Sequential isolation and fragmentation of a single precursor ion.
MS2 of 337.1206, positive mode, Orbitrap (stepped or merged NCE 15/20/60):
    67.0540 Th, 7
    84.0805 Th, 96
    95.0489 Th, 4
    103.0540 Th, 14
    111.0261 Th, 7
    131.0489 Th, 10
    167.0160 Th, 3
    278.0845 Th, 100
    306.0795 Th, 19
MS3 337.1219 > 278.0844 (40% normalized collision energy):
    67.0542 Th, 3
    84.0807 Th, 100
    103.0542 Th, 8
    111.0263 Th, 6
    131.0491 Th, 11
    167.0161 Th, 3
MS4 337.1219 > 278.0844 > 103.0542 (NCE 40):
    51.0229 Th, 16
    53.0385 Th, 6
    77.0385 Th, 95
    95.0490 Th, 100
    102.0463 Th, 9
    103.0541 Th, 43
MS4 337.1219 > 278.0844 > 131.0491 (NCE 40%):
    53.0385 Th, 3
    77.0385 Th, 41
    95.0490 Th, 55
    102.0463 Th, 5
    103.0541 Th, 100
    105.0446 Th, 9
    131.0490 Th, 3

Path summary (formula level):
C16H21N2O4S+ -(C2H5NO)-> C14H16NO3S+ -(C6H9NO3S)-> C8H7+
C16H21N2O4S+ -(C2H5NO)-> C14H16NO3S+ -(C5H9NO2S)-> C9H7O+
Q: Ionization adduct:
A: [M+H]+
Q: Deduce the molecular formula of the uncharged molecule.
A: C16H20N2O4S
Q: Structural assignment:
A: CNC(=O)C1(NC(=O)C2Cc3ccccc3S2(=O)=O)CCCC1
